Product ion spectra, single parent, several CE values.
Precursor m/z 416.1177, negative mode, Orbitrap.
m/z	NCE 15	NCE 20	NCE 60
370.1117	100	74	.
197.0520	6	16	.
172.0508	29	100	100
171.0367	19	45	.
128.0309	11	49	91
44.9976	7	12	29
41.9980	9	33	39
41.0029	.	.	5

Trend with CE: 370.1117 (C18H14F2N5O2-) dominant early, 172.0508 (C9H6N3O-) dominant late.
ADDUCT	[M+HCOO]-
FRAGMENTS	370.1117 C18H14F2N5O2-; 172.0508 C9H6N3O-; 41.9980 CNO-
FORMULA	C18H15F2N5O2
SMILES	C(Cn1nc(-c2cccnc2)ccc1=O)NC(=O)Nc1ccc(F)cc1F
